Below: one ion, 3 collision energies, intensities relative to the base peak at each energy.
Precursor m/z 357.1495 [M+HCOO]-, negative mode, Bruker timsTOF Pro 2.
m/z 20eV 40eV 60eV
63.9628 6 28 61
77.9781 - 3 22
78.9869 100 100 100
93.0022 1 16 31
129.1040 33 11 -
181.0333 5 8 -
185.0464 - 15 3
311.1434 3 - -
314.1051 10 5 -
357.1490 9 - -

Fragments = 129.1040 C6H13N2O-, 93.0022 C2H5O2S-, 78.9869 CH3O2S-, 77.9781 CH2O2S-, 63.9628 O2S-
Formula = C15H24N2O3S
Name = 1-(2-methanesulfonyl-1-phenylethyl)-3-(2-methylbutan-2-yl)urea
Smiles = CCC(C)(C)NC(=O)NC(CS(C)(=O)=O)c1ccccc1
